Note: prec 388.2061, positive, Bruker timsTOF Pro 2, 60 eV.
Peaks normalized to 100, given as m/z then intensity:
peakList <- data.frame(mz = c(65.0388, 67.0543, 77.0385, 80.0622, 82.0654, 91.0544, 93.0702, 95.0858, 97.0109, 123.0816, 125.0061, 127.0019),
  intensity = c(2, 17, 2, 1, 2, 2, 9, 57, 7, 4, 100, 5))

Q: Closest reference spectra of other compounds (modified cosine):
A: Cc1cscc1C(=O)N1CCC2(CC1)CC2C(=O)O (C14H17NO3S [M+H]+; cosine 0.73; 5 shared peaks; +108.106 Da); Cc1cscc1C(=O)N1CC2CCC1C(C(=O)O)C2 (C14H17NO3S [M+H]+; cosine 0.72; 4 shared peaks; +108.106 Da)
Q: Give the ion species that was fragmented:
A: [M+H]+
Q: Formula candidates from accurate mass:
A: C21H29N3O2S (+2.0 ppm), C16H35FNO4PS (-5.2 ppm), C21H26FN3O3 (+7.8 ppm), C26H29NS (-8.4 ppm), C16H27ClFN7O (+10.0 ppm); 71 CHNOPSFCl formulas within 10 ppm
Q: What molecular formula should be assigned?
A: C21H29N3O2S
Q: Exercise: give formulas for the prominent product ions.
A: 125.0061 C6H5OS+, 97.0109 C5H5S+, 95.0858 C7H11+, 93.0702 C7H9+, 67.0543 C5H7+
Q: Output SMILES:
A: Cc1ccc(C(=O)N2CCN(C3CN(C(=O)C45CCCCC4C5)C3)CC2)s1
